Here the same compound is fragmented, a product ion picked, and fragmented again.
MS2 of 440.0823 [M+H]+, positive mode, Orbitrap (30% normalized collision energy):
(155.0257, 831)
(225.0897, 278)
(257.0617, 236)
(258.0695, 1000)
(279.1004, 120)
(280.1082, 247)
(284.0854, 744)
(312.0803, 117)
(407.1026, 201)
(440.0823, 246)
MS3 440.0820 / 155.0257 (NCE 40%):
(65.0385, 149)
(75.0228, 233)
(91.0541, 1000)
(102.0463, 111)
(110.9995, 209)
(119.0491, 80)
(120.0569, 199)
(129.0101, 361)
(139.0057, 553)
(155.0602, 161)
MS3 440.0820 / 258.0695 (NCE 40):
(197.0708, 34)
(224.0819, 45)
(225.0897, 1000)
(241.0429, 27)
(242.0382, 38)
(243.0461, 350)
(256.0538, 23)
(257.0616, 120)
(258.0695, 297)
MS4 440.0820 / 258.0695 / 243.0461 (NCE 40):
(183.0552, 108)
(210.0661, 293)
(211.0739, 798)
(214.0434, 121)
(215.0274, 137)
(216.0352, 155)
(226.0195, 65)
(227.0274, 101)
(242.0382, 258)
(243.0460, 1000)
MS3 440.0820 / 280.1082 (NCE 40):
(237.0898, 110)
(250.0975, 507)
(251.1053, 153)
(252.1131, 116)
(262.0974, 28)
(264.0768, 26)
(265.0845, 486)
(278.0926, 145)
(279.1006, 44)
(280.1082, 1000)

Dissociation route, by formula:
C22H19ClN3O3S+, minus C14H11N3O2S gives C8H8ClO+
C22H19ClN3O3S+, minus C9H7ClO2 gives C13H12N3OS+, minus CH3 gives C12H9N3OS+
C22H19ClN3O3S+, minus C6H5ClOS gives C16H14N3O2+
Question: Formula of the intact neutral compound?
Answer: C22H18ClN3O3S
Question: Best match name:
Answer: 2-(3-chlorophenoxy)-N-(6-methyl-5-oxo-5,6-dihydropyrido[2,3-b][1,5]benzothiazepin-9-yl)propanamide
Question: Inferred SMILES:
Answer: CC(Oc1cccc(Cl)c1)C(=O)Nc1ccc2c(c1)Sc1ncccc1C(=O)N2C
